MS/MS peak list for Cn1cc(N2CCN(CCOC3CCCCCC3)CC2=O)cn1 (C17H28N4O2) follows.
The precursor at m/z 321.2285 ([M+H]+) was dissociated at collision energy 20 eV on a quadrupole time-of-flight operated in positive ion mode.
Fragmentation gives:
88.076(2)
97.102(5)
124.088(3)
138.104(4)
179.130(9)
197.141(39)
207.125(17)
225.135(100)
293.234(11)
321.230(32)
